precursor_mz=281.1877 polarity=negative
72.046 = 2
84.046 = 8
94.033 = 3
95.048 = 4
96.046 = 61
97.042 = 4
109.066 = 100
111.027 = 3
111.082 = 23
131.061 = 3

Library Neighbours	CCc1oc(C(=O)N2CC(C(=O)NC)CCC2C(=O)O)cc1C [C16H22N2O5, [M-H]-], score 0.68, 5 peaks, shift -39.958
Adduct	[M-H]-
Neutral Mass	282.1943
Candidate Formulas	C8H26N8OS (-0.2 ppm), C15H26N2O3 (+2.2 ppm), C13H23FN6 (-6.5 ppm), C8H23FN8O2 (+7.7 ppm); 10 CHNOPSFCl formulas within 10 ppm
Formula	C15H26N2O3
Fragments	111.082 C7H11O-; 109.066 C7H9O-; 97.042 C4H5N2O-; 96.046 C5H6NO-; 84.046 C4H6NO-
Smiles	CC1(C)CCCC1(O)CNC(=O)CC1CCCC(=O)N1
Instrument	Bruker timsTOF Pro 2
Collision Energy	60 eV
Ccs	173.6
